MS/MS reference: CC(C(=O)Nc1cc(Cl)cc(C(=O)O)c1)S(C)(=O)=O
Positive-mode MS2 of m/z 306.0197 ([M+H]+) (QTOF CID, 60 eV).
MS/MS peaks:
strong: m/z 90.0342	93.0581	99.0001	117.0576	118.0657	126.0108	208.0164
medium: m/z 78.9851	128.0501	138.0111	152.0267	166.0066
CCS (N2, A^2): 171.0
